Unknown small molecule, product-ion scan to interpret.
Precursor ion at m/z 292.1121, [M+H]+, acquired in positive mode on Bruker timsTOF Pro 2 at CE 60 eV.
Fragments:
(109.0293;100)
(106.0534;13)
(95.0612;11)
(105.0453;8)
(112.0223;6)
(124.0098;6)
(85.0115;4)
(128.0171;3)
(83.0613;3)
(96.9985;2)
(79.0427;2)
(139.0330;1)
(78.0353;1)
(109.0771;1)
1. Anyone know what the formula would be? C14H17N3O2S
2. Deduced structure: N1(C(=O)c2ccc(C)o2)CCSCC1c1cnn(C)c1
3. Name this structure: 3-(1-methyl-1H-pyrazol-4-yl)-4-(5-methylfuran-2-carbonyl)thiomorpholine
